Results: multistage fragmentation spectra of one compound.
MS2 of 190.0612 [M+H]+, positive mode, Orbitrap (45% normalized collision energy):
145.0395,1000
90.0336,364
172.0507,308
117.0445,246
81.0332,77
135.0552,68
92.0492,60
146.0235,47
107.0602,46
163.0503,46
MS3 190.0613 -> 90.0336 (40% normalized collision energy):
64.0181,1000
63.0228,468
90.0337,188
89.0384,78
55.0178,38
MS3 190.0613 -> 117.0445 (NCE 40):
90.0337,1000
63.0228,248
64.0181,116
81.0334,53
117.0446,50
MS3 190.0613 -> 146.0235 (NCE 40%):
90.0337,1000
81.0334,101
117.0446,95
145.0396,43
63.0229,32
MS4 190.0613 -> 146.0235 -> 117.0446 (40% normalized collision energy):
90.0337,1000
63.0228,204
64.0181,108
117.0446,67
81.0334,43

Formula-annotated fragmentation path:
C9H8N3O2+ -(CH4N2)-> C8H4NO2+
Molecular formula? C9H7N3O2. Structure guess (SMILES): O=C(O)c1ccccc1-n1cncn1.
